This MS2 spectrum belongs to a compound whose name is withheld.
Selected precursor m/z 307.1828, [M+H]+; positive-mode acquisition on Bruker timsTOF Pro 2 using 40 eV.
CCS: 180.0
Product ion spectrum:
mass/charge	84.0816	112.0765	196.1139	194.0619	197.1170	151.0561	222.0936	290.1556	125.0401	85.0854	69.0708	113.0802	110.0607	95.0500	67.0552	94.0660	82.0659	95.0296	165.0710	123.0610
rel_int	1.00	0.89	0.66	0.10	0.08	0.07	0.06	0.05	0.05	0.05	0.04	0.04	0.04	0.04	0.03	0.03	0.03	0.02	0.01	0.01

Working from [M+H]+: M = 307.1828 - 1.0073 = 306.1755 Da.
Accurate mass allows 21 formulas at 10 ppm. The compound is C17H23FN2O2 (+3.8 ppm, 7 rings plus double bonds).
With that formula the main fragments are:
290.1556 C17H21FNO2+, loss of ammonia (H3N)
222.0936 C12H13FNO2+, loss of C5H11N
196.1139 C11H15FNO+, loss of C6H9NO
194.0619 C10H9FNO2+, loss of C7H15N
151.0561 C9H8FO+, loss of C8H16N2O
112.0765 C6H10NO+, loss of C11H14FNO
84.0816 C5H10N+, loss of C12H14FNO2; tetrahydropyridinium (piperidine type)
Substructures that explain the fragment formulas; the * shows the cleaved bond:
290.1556 *C1CCC(C(=O)N2CCC(Oc3ccc(F)cc3)CC2)C1
222.0936 *C(=O)N1CCC(Oc2ccc(F)cc2)CC1
196.1139 *N1CCC(Oc2ccc(F)cc2)CC1
112.0765 *C(=O)C1CCC(N)C1
Compound: NC1CCC(C(=O)N2CCC(Oc3ccc(F)cc3)CC2)C1; Formula: C17H23FN2O2
Any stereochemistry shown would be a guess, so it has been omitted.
